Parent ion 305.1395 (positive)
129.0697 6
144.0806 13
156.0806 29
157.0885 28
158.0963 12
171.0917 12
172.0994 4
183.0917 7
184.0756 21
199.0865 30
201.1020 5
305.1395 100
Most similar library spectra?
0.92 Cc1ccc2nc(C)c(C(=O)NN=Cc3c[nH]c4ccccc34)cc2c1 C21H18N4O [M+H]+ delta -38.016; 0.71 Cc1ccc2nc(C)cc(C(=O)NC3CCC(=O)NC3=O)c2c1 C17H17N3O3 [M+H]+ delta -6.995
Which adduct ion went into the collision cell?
[M+H]+
Chemical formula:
C18H16N4O
What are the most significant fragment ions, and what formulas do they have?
199.0865 C12H11N2O+; 184.0756 C12H10NO+; 183.0917 C12H11N2+; 171.0917 C11H11N2+; 158.0963 C11H12N+; 157.0885 C11H11N+; 156.0806 C11H10N+; 144.0806 C10H10N+
What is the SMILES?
Cc1ccc2nc(C)c(C(=O)NN=Cc3cccnc3)cc2c1
Instrument:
Orbitrap ID-X
CE:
merged NCE 20/45/60
